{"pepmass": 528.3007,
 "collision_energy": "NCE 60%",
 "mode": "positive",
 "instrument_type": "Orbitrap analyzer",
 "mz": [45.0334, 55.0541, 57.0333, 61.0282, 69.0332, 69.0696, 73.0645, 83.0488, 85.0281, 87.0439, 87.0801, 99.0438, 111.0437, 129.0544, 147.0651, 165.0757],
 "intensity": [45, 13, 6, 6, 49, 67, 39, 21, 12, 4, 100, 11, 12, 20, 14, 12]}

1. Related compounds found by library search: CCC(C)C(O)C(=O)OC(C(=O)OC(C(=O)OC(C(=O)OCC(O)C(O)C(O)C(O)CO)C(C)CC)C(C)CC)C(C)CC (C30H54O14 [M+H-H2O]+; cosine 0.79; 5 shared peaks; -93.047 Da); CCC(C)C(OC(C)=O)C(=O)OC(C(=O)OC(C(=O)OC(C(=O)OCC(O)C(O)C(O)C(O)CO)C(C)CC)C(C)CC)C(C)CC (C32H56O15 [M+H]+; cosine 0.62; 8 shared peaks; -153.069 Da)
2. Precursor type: [M+NH4]+
3. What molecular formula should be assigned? C23H42O12
4. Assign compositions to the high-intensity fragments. 87.0801 C5H11O+; 73.0645 C4H9O+; 69.0696 C5H9+; 69.0332 C4H5O+; 45.0334 C2H5O+
5. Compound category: Peptidomimetics / Depsipeptides
6. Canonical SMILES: CCC(C)C(O)C(=O)OC(C(=O)OC(C(=O)OCC(O)C(O)C(O)C(O)CO)C(C)CC)C(C)C
